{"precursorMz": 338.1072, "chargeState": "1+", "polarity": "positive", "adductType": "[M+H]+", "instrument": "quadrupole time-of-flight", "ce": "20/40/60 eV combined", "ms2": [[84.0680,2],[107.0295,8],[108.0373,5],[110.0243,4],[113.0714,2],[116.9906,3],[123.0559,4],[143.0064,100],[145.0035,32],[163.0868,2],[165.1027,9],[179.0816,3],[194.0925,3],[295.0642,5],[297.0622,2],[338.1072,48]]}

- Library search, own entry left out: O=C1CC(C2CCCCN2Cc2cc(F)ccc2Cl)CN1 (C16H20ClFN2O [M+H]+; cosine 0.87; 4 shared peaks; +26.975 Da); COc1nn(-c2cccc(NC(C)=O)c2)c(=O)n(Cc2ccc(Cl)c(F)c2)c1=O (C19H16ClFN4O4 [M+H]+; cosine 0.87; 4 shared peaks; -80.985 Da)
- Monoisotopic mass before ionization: 337.0993
- Formula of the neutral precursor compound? C16H17ClFN3O2
- Write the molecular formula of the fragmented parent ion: C16H18ClFN3O2+
- Product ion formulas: 295.0642 C14H13ClFN2O2+; 179.0816 C9H11N2O2+; 165.1027 C9H13N2O+; 143.0064 C7H5ClF+; 123.0559 C6H7N2O+; 110.0243 C5H4NO2+; 108.0373 C7H5F+; 107.0295 C7H4F+
- Total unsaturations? 9
- What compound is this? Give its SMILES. Cc1cc(C(=O)N2CCN(Cc3c(F)cccc3Cl)CC2)no1
